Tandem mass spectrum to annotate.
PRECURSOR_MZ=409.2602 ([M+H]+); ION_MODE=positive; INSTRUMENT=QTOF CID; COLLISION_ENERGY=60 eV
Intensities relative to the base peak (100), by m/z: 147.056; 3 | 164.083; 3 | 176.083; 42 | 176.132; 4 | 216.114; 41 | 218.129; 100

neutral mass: 408.2525
precursor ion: C24H33N4O2+
formula: C24H32N4O2
rdbe: 11
groups: aniline nitrogen, urea, benzene ring, pyridine, morpholine, pyrrolidine
smiles: C1CCN(c2cc(CNC(=O)N3CCOC(CCc4ccccc4)C3)cc(C)n2)C1
